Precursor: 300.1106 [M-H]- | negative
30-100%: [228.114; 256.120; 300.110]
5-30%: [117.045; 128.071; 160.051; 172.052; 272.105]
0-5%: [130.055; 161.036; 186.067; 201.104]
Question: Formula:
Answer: C14H15N5O3
Question: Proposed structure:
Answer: O=C(O)C1CCCN(C(=O)c2ccc(-n3cnnn3)cc2)C1
Question: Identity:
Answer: 1-[4-(1H-1,2,3,4-tetrazol-1-yl)benzoyl]piperidine-3-carboxylic acid
Question: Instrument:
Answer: Bruker timsTOF Pro 2
Question: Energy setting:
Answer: 20 eV
Question: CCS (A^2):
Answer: 174.9
